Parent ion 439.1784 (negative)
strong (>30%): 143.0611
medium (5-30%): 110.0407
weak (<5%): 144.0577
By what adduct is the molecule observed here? [M+HCOO]-
Monoisotopic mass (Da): 394.1805
Formula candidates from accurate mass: C22H23FN4O2 (-0.8 ppm), C17H23F5N4O (+2.5 ppm), C16H30N2O7S (+7.2 ppm); 99 CHNOPSFCl formulas within 10 ppm
Anyone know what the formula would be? C22H23FN4O2
Formula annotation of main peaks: 143.0611 C9H7N2-, 110.0407 C6H5FN-
Neutral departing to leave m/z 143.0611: C14H17FN2O4
Moieties: amide, alcohol, benzene ring, pyridine, imidazole, aryl fluoride
What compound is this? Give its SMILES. O=C(Cc1ccc(F)cn1)NC1CC(Cn2ccnc2-c2ccccc2)CC1O
Which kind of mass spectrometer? Bruker timsTOF Pro 2
Energy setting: 60 eV
CCS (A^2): 206.3
